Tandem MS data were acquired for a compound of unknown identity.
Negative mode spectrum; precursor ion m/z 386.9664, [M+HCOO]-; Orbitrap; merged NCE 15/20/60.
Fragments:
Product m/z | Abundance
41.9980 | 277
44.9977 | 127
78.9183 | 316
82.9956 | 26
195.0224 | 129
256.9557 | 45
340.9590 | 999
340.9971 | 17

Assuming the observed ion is [M+HCOO]-, M is 386.9664 - 44.9982 = 341.9682 Da.
The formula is C12H11BrN2O3S (+2.4 ppm, RDBE 8).
Product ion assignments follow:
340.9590 C12H10BrN2O3S-, loss of formic acid from the adduct (CH2O2)
256.9557 C8H6BrN2O3-, loss of C5H6O2S
195.0224 C8H7N2O2S-, loss of C5H5BrO3
78.9183 Br-, loss of C13H12N2O5S; bromide
41.9980 CNO-, loss of C12H12BrNO4S; cyanate
Fragment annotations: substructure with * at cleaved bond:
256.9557 *C(=O)NCCNC(=O)c1ccc(Br)o1
195.0224 *C(=O)NCCNC(=O)c1cccs1
We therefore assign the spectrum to C(CNC(=O)c1cccs1)NC(=O)c1ccc(Br)o1, a compound of formula C12H11BrN2O3S.
